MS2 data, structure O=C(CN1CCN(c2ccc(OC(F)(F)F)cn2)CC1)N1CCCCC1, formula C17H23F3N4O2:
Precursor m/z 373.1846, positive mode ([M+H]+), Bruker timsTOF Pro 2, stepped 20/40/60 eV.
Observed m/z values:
strong (>30%): 373.185 260.101 231.075 205.059
medium (5-30%): 245.077 229.059 217.058 203.043 179.043 162.017 82.065
weak (<5%): 230.055 216.051 191.043 189.027 178.046
